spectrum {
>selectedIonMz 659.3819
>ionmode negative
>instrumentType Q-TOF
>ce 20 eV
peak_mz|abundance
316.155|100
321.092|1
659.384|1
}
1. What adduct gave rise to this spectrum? [2M-H]-
2. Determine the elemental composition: C19H26N2O3
